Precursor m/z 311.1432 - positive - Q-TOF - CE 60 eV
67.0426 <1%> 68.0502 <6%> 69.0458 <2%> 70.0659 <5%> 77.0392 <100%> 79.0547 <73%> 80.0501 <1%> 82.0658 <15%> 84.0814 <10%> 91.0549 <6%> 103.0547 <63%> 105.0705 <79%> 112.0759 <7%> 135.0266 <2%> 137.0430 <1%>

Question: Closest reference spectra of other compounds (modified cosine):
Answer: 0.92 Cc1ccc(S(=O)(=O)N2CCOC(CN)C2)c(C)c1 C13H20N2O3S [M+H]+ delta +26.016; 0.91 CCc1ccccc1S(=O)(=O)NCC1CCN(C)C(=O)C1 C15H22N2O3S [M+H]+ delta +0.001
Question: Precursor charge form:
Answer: [M+H]+
Question: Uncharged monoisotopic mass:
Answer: 310.1351
Question: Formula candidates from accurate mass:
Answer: C15H22N2O3S (+2.6 ppm), C13H24F2N2S2 (+3.3 ppm), C14H24ClFO4 (+3.9 ppm), C9H23N6O2PS (+5.9 ppm), C15H19FN2O4 (+9.8 ppm); 36 CHNOPSFCl formulas within 10 ppm
Question: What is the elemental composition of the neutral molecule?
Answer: C15H22N2O3S
Question: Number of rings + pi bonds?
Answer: 6
Question: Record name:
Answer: N-[(1-acetylpyrrolidin-3-yl)methyl]-2-ethylbenzene-1-sulfonamide
Question: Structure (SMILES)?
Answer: CCc1ccccc1S(=O)(=O)NCC1CCN(C(C)=O)C1
